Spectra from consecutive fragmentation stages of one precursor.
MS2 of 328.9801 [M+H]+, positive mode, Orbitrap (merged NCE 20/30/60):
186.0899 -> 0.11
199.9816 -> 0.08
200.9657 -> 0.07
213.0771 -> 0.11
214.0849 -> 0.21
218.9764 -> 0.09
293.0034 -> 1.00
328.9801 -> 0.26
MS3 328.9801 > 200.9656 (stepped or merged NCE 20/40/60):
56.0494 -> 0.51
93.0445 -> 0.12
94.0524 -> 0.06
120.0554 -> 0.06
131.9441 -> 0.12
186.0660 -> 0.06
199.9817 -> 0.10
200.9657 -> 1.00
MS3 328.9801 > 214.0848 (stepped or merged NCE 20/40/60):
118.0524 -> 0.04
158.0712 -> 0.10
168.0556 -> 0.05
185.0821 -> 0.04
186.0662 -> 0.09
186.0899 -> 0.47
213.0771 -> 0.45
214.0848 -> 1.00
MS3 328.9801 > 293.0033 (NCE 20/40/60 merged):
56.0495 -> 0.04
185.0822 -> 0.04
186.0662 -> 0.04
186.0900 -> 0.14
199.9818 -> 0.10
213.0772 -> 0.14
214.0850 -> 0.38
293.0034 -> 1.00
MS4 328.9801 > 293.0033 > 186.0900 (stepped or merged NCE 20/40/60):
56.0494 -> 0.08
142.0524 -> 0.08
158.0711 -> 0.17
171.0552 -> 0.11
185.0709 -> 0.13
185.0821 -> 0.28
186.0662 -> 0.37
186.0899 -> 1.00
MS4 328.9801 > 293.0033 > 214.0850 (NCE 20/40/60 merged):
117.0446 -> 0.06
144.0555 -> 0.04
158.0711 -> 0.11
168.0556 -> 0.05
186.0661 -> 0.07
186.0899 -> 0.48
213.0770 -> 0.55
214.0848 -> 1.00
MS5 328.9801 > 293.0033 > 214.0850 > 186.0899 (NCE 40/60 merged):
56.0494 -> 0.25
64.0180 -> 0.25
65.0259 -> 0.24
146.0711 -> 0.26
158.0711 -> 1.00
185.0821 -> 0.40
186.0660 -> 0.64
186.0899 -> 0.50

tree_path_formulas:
C11H11BrClN4O+ -(C5H5ClN2)-> C6H6BrN2O+
C11H11BrClN4O+ -(BrClH)-> C11H10N4O+
C11H11BrClN4O+ -(ClH)-> C11H10BrN4O+ -(CBrO)-> C10H10N4+
C11H11BrClN4O+ -(ClH)-> C11H10BrN4O+ -(Br)-> C11H10N4O+ -(CO)-> C10H10N4+
Neutral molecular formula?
C11H10BrClN4O
Structure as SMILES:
Cc1c(Br)c(C(=O)Nc2cccnc2Cl)nn1C
